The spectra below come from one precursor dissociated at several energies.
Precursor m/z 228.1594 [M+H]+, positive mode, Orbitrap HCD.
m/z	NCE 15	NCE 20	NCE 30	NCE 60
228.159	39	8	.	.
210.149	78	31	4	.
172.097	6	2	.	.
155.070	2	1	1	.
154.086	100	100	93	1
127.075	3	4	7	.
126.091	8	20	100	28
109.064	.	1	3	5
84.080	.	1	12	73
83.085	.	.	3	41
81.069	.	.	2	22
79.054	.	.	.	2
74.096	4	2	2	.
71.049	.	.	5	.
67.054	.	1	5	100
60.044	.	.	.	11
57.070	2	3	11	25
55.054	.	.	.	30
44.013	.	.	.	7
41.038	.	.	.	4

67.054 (C5H7+) becomes the base peak at high energy, while 154.086 (C8H12NO2+) holds that role at low energy.
FRAGMENTS: 210.149 C12H20NO2+; 154.086 C8H12NO2+; 126.091 C7H12NO+; 84.080 C5H10N+; 83.085 C6H11+; 81.069 C6H9+; 67.054 C5H7+; 60.044 C2H6NO+
FORMULA: C12H21NO3
SMILES: CC(C)(C)NC(=O)CC1(C(=O)O)CCCC1
